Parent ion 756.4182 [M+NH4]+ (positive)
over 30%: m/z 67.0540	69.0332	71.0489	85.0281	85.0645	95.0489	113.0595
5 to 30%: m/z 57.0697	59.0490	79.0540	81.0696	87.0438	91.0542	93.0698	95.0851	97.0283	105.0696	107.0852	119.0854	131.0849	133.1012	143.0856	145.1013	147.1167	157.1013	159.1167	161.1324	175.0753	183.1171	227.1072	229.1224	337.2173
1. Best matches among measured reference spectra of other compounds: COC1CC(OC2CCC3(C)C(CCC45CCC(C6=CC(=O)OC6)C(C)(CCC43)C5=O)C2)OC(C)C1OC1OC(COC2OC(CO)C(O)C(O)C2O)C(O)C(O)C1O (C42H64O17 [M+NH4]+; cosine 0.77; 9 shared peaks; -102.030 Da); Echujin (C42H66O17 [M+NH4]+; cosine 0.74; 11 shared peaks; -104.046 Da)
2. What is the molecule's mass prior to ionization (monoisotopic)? 738.3827
3. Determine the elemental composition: C38H58O14
4. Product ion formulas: 113.0595 C6H9O2+; 95.0489 C6H7O+; 85.0645 C5H9O+; 71.0489 C4H7O+; 67.0540 C5H7+
5. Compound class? Steroids and steroid derivatives / Steroid lactones
6. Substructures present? ester, lactone, alcohol, methoxy, glycoside, steroid-type tetracycle
7. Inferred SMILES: CC12CCC(OC3CC(OC)C(OC4OC(CO)C(O)C(O)C4O)C(C)O3)CC1CCC1C2CCC2(C)C(C3=CC(=O)OC3)C(OC(C)=O)CC12O
8. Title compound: Urechitoxin
9. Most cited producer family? Apocynaceae
10. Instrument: Orbitrap ID-X
11. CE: 60% (normalized)
